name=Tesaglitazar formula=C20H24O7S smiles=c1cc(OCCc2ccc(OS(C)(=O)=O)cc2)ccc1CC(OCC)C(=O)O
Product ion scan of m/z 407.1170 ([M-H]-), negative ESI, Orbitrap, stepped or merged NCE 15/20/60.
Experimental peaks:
#1 75.008 (0.02) = C2H3O3-
#2 93.034 (0.03) = C6H5O-
#3 119.050 (0.65) = C8H7O-
#4 135.045 (0.03) = C8H7O2-
#5 163.040 (0.31) = C9H7O3-
#6 283.096 (0.02) = C17H15O4-
#7 329.138 (1.00) = C19H21O5-
#8 407.115 (0.03) = C20H23O7S-
